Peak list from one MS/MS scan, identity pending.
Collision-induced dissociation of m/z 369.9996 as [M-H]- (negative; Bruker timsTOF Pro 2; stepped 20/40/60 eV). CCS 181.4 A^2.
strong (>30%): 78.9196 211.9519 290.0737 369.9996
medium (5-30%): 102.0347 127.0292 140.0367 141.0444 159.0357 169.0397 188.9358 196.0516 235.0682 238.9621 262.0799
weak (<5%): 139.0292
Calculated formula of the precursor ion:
C17H10BrFN3O-
Assignment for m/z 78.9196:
Br-
What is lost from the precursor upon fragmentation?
BrH (hydrogen bromide) to 290.0737
What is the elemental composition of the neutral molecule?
C17H11BrFN3O
Anyone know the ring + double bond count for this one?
13
Putative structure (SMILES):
N#Cc1ccc(-c2cnc(CNc3ccc(F)c(Br)c3)o2)cc1
